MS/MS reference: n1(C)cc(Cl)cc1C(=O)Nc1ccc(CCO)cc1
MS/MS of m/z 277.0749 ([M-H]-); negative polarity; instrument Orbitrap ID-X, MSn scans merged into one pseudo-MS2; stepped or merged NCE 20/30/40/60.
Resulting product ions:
**TALL [30-100%]** 277.074	132.045
**MEDIUM [5-30%]** 114.011	41.998
